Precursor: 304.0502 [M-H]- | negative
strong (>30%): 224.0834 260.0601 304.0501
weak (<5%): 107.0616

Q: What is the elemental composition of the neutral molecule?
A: C14H12ClN3O3
Q: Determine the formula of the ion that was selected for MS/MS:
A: C14H11ClN3O3-
Q: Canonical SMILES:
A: O=C(O)c1cc(Cl)cc(NC(=O)c2cc(C3CC3)[nH]n2)c1
Q: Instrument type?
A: Bruker timsTOF Pro 2
Q: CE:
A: 20 eV
Q: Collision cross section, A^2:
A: 172.3
